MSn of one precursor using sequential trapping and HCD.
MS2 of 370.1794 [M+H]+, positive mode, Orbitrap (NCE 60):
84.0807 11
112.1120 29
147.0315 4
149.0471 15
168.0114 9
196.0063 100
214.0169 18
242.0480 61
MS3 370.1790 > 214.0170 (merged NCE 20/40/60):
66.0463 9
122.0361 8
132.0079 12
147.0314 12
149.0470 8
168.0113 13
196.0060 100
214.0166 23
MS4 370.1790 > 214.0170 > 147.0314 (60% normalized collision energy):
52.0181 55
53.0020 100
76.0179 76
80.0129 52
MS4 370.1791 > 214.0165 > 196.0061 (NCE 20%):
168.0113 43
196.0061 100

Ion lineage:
C17H28N3O4S+ -(C9H20N2)-> C8H8NO4S+ -(H3O2S)-> C8H5NO2+
C17H28N3O4S+ -(C9H20N2)-> C8H8NO4S+ -(H2O)-> C8H6NO3S+
Formula: C17H27N3O4S. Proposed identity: amisulpride. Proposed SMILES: c1(C(=O)NCC2CCCN2CC)cc(S(=O)(=O)CC)c(N)cc1OC.
